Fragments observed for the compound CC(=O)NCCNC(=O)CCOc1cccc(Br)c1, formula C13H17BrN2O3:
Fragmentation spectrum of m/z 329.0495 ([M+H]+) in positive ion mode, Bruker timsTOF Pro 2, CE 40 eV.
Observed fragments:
strong (over 30%)	184.9603	98.0603	86.0608
medium (5 to 30%)	270.0120	226.9720	225.9870	156.9651	154.9501	147.0686	97.0765	85.0768
weak (up to 5%)	269.0286
CCS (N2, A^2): 237.9
